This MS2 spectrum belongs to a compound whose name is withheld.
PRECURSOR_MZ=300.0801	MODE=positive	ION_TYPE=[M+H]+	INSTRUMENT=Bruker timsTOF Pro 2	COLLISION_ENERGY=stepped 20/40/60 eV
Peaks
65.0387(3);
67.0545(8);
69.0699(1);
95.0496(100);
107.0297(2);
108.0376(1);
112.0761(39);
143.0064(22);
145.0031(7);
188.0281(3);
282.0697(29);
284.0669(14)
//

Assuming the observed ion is [M+H]+, M is 300.0801 - 1.0073 = 299.0728 Da.
Filtering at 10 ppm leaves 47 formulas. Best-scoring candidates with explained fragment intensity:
C14H15ClFNO3 +1.3 ppm, 91%
C12H11F2N3O4 +3.5 ppm, 94%
C10H13F4N3OS +4.3 ppm, 93%
Fragment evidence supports C14H15ClFNO3 and C12H11F2N3O4 equally; accepted formula C14H15ClFNO3 at +1.3 ppm with RDBE 7.
Can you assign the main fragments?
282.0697 C14H14ClFNO2+, loss of water (H2O)
188.0281 C8H8ClFNO+, loss of C6H8O2
143.0064 C7H5ClF+, loss of C7H11NO3
112.0761 C6H10NO+, loss of C8H6ClFO2
95.0496 C6H7O+, loss of C8H9ClFNO2
67.0545 C5H7+, loss of C9H9ClFNO3
65.0387 C5H5+, loss of C9H11ClFNO3
Fragment-to-structure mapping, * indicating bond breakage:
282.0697 *C(=O)C1CCCC1NC(=O)Cc1ccc(F)cc1Cl
188.0281 *NC(=O)Cc1ccc(F)cc1Cl
143.0064 *Cc1ccc(F)cc1Cl
95.0496 *C(=O)C1CCCC1*
Assigned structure O=C(Cc1ccc(F)cc1Cl)NC1CCCC1C(=O)O; molecular formula C14H15ClFNO3.
Can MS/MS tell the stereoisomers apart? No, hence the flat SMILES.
